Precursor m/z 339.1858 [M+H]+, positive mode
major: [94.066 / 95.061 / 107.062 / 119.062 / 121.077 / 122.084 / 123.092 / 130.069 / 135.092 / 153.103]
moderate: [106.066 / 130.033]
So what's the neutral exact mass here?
338.1776
Determine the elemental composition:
C16H26N4O2S
Parent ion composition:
C16H27N4O2S+
Precursor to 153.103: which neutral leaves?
C8H14N2OS
Groups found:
urea, thioether, piperidine, pyrazole
2D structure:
CSC1CCN(C(=O)NCC2CCOC2c2ccnn2C)CC1
Identity:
N-{[(2R,3S)-2-(1-methyl-1H-pyrazol-5-yl)oxolan-3-yl]methyl}-4-(methylsulfanyl)piperidine-1-carboxamide
Instrument:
Bruker timsTOF Pro 2
CE:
60 eV
CCS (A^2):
173.6
